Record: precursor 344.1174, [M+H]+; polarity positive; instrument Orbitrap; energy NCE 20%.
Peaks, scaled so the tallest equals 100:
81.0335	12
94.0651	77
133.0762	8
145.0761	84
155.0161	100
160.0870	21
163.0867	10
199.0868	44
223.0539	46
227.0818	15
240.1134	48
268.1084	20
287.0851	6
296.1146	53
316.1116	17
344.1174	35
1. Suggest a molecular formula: C16H17N5O2S
2. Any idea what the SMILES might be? CSCc1ccc(C(=O)Nc2nnn(Cc3ccncc3)c2C)o1
